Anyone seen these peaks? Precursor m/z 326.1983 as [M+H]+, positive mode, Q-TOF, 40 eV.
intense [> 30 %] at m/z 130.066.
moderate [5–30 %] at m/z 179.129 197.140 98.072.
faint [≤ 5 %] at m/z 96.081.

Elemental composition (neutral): C18H23N5O
2D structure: Cn1cnnc1CC1(O)CCCN(Cc2cccc3[nH]ccc23)C1
Compound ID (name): 1-[(1H-indol-4-yl)methyl]-3-[(4-methyl-4H-1,2,4-triazol-3-yl)methyl]piperidin-3-ol
